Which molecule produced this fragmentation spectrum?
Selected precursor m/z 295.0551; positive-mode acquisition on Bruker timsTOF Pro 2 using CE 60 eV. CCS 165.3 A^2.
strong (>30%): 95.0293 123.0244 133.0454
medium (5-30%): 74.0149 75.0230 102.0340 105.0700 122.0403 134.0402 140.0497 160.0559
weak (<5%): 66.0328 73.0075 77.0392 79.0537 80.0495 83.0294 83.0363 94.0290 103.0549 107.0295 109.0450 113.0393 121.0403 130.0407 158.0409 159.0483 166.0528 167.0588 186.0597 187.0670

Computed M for [M+H]+: 295.0551 - 1.0073 = 294.0478
Taking C13H11FN2O3S from the 66 candidates at 10 ppm (+1.3 ppm error, RDBE 9).
MS2 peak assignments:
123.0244 C7H4FO+, loss of C6H8N2O2S
122.0403 C7H5FN+, loss of C6H7NO3S
95.0293 C6H4F+, loss of C7H8N2O3S
75.0230 C6H3+, loss of C7H9FN2O3S
74.0149 C6H2+, loss of C7H10FN2O3S
The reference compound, S(C)(=O)(=O)c1ccc(NC(=O)c2ccccc2F)cn1, has the formula C13H11FN2O3S.
